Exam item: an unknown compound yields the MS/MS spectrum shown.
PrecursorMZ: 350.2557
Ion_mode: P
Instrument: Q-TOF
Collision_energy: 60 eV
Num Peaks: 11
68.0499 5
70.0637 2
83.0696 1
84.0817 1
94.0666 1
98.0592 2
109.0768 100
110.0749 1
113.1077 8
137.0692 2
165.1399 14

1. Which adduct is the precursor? [M+H]+
2. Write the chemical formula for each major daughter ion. 165.1399 C10H17N2+; 113.1077 C6H13N2+; 109.0768 C6H9N2+; 68.0499 C4H6N+
3. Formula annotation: C18H31N5O2
4. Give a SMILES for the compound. Cc1nn(CC(C)C)c(C)c1CC(=O)N1CCCN(CC(N)=O)CC1
